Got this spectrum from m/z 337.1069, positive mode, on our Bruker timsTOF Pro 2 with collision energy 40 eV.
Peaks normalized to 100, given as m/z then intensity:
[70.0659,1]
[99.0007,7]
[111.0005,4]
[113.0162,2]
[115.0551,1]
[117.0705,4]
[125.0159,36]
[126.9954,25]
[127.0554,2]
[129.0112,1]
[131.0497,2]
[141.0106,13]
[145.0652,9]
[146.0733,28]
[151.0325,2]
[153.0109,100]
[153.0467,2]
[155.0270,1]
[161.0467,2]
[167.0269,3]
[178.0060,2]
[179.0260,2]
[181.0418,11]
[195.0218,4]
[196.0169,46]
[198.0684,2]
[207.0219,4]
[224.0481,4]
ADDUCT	[M+H]+
NEUTRAL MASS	336.0989
PRECURSOR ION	C15H18ClN4O3+
FRAGMENTS	196.0169 C9H7ClNO2+; 153.0109 C8H6ClO+; 141.0106 C7H6ClO+; 126.9954 C6H4ClO+; 125.0159 C7H6Cl+
DIAGNOSTIC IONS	125.0159 = chlorobenzyl
FORMULA	C15H17ClN4O3
RDBE	9
GROUPS	urea; benzene ring; pyrrolidine; aryl chloride
SMILES	Cc1nc(CNC(=O)N2CCC(Oc3ccc(Cl)cc3)C2)no1
